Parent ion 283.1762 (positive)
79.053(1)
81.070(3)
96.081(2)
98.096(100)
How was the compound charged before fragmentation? [M+H]+. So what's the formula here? C13H22N4O3. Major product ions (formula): 98.096 C6H12N+. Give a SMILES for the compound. C1CCCN(C(=O)NCC)C(c2noc(COC)n2)C1. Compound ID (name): N-ethyl-2-[5-(methoxymethyl)-1,2,4-oxadiazol-3-yl]azepane-1-carboxamide. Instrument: Bruker timsTOF Pro 2. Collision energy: 40 eV. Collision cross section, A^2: 163.8.
